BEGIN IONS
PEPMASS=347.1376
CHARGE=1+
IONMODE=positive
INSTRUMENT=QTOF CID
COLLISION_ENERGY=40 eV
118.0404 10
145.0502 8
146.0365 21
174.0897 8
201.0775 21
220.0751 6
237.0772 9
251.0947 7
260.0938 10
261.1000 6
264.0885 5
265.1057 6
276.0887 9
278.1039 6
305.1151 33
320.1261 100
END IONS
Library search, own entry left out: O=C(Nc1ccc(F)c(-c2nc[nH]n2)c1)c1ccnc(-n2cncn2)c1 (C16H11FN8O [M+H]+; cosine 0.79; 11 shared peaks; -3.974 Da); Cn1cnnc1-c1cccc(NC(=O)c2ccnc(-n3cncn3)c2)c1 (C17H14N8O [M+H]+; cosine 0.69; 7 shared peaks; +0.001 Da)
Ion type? [M+H]+
Which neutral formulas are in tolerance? C15H29Cl2FOS (+0.9 ppm), C12H25F2N2O3PS (+3.4 ppm), C17H14N8O (+3.7 ppm), C11H21F3N4O3S (+4.8 ppm), C13H22ClF3N2O3 (+9.3 ppm); 75 CHNOPSFCl formulas within 10 ppm
Predicted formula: C17H14N8O
What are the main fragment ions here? 276.0887 C15H10N5O+; 260.0938 C15H10N5+; 201.0775 C10H9N4O+
Candidate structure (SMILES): Cc1nc(-c2cccc(NC(=O)c3ccnc(-n4cncn4)c3)c2)n[nH]1
